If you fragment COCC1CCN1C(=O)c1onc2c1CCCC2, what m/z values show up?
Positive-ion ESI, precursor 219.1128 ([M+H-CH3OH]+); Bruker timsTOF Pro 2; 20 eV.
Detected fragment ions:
{"peaks": [[94.065,56,"C6H8N+"],[137.069,56,"C7H9N2O+"],[150.055,100,"C8H8NO2+"]]}
